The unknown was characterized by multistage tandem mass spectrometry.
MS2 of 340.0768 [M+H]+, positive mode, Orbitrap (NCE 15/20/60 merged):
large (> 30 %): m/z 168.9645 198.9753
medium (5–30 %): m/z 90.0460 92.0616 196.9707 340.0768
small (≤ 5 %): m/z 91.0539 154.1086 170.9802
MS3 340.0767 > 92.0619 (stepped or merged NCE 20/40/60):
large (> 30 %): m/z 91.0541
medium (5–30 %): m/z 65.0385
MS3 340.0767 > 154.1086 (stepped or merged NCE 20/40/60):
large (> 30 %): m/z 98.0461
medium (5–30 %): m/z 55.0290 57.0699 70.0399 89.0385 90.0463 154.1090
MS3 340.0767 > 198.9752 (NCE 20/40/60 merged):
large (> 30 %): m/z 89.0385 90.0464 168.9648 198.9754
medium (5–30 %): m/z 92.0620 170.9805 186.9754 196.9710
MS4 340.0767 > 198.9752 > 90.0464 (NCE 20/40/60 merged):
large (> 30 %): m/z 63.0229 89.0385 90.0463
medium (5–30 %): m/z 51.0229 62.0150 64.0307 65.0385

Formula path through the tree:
C13H19BrN5O+ -(C6H11BrN5O)-> C7H8+
C13H19BrN5O+ -(C7H7BrO)-> C6H12N5+
C13H19BrN5O+ -(C5H11N5)-> C8H8BrO+ -(CH2BrO)-> C7H6+
Question: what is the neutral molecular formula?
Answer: C13H18BrN5O
Question: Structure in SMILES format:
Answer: CCCCn1nnc(NCc2cc(Br)ccc2OC)n1
